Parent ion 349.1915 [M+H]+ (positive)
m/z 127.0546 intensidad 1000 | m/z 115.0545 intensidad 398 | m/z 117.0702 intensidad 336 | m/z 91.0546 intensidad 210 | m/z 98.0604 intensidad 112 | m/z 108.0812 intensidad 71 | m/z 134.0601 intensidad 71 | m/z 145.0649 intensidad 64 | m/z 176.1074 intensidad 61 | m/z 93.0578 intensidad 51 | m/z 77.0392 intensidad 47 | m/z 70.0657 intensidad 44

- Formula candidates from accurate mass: C22H24N2O2 (+1.3 ppm), C16H30Cl2N4 (-1.5 ppm), C14H28N4O4S (+3.2 ppm); 41 CHNOPSFCl formulas within 10 ppm
- Which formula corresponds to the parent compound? C22H24N2O2
- Which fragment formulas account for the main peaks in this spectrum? 127.0546 C10H7+, 117.0702 C9H9+, 115.0545 C9H7+
- Which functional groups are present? amide, benzene ring, pyrrolidine
- Structure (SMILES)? CN(C(=O)C1CCN(C(=O)C2CC2c2ccccc2)C1)c1ccccc1
- Instrument: Bruker timsTOF Pro 2
- CE: 60 eV
- Collision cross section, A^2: 189.1
